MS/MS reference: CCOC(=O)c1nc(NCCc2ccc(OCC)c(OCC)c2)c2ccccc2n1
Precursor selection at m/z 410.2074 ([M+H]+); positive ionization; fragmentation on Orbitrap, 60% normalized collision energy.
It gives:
above 30% of base peak | 137.0597 [C8H9O2+], 119.0491 [C8H7O+], 165.0911 [C10H13O2+], 91.0542 [C7H7+], 163.0754 [C10H11O2+]
5-30% | 191.1067 [C12H15O2+], 250.0977, 278.0927
